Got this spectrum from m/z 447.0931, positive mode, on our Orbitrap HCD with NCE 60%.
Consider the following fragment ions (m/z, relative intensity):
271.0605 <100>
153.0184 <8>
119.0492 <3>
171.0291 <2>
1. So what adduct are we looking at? [M+H]+
2. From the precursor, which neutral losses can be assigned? C6H8O6 (an anhydro-hexuronic acid) to 271.0605
3. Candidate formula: C21H18O11
4. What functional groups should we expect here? carboxylic acid; phenol; alcohol; glycoside; benzene ring
5. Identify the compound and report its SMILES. O=C(O)C1OC(Oc2cc(O)c3c(=O)cc(-c4ccc(O)cc4)oc3c2)C(O)C(O)C1O
6. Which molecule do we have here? apigenin-7-O-glucuronide
